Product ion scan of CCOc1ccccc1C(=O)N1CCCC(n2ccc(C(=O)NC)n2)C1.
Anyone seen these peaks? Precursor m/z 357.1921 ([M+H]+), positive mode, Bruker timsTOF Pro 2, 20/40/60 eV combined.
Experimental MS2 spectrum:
77.0396 42 C6H5+
91.0548 36 C7H7+
93.0341 79 C6H5O+
93.0706 54 C7H9+
103.0550 68 C8H7+
121.0290 512 C7H5O2+
121.0654 500 C8H9O+
131.0498 147 C9H7O+
149.0605 999 C9H9O2+
232.1342 91 C14H18NO2+
357.1928 331 C19H25N4O3+
CCS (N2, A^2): 182.8
